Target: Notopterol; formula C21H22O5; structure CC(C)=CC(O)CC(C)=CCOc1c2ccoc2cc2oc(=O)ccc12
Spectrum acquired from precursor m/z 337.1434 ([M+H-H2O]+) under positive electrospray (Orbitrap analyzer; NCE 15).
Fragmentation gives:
over 30%: 203.034 [C11H7O4+],187.112,109.101 [C8H13+]
5 to 30%: 93.070 [C7H9+],163.039,135.117 [C10H15+],107.085 [C8H11+]
up to 5%: 337.143 [C21H21O4+],281.082 [C17H13O4+],67.054 [C5H7+]
